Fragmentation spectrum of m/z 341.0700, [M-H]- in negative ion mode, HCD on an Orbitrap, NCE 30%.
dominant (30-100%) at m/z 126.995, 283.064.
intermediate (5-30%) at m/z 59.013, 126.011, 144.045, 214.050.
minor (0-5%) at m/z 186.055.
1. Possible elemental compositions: C15H18O7S (-0.1 ppm), C18H15ClN2O3 (+0.5 ppm), C15H16ClFN2O4 (-2.9 ppm), C10H18F4O6S (+3.7 ppm), C13H24Cl2N2S2 (+4.3 ppm); 52 CHNOPSFCl formulas within 5 ppm
2. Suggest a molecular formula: C18H15ClN2O3
3. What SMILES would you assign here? O=C(COc1ccc(Cl)cc1)NCc1cncc(-c2ccco2)c1
